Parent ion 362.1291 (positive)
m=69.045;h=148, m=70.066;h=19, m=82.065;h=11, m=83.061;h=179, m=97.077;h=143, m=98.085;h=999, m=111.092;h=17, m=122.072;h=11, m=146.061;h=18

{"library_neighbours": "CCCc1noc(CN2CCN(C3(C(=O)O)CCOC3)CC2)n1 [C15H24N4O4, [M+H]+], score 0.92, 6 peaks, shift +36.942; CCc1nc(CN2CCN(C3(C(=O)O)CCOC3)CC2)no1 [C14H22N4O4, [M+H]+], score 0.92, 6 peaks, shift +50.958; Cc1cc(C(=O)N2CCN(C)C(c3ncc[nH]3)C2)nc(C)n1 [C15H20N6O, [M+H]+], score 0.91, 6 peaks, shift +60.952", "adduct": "[M+H]+", "candidate_formulas": "C24H15N3O (+0.9 ppm), C16H19N5O3S (+2.7 ppm), C13H23ClF3N3OS (+4.4 ppm), C16H22ClF2N3S (+7.5 ppm); 88 CHNOPSFCl formulas within 10 ppm", "formula": "C16H19N5O3S", "fragments": "98.085 C5H10N2+, 83.061 C4H7N2+, 69.045 C3H5N2+", "smiles": "CN1CCN(S(=O)(=O)Cc2noc3ccccc23)CC1c1ncc[nH]1", "instrument": "Bruker timsTOF Pro 2", "collision_energy": "60 eV", "ccs": "179.0"}
